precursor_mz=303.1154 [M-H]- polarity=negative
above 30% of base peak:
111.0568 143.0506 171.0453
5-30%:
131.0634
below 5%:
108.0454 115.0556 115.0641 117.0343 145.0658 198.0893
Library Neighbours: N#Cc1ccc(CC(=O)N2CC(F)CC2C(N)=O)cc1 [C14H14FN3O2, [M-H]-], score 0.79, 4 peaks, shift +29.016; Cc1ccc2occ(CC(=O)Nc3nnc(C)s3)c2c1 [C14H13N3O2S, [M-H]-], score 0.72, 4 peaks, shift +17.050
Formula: C16H17FN2O3
Fragments: 171.0453 C11H7O2-, 143.0506 C10H7O-, 131.0634 C5H8FN2O-, 115.0556 C9H7-, 111.0568 C5H7N2O-
Smiles: Cc1oc2ccccc2c1CC(=O)N1CC(F)CC1C(N)=O
Name: (2S,4R)-4-fluoro-1-[2-(2-methyl-1-benzofuran-3-yl)acetyl]pyrrolidine-2-carboxamide
Instrument: Bruker timsTOF Pro 2
Collision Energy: 40 eV
Ccs: 180.3
